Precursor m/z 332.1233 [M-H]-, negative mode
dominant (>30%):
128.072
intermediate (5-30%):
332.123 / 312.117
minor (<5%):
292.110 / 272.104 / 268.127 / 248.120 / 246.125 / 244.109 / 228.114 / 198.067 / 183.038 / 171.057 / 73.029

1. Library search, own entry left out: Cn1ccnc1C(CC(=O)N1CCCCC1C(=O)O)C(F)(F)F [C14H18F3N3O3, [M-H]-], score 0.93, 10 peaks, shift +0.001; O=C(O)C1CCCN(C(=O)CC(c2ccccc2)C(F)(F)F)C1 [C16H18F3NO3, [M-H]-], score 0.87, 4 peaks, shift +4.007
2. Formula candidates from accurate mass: C14H18F3N3O3 (+1.7 ppm), C9H19ClF3N7O (+4.2 ppm), C11H19N5O7 (+6.4 ppm), C12H18ClF2N7 (+7.7 ppm); 52 CHNOPSFCl formulas within 10 ppm
3. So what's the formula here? C14H18F3N3O3
4. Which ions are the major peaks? 312.117 C14H16F2N3O3-; 248.120 C13H15FN3O-; 128.072 C6H10NO2-
5. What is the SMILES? CC(C(=O)O)N(C(=O)CC(c1nccn1C)C(F)(F)F)C1CC1
6. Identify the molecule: 2-[N-cyclopropyl-4,4,4-trifluoro-3-(1-methyl-1H-imidazol-2-yl)butanamido]propanoic acid
7. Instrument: Bruker timsTOF Pro 2
8. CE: stepped 20/40/60 eV
9. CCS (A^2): 167.7
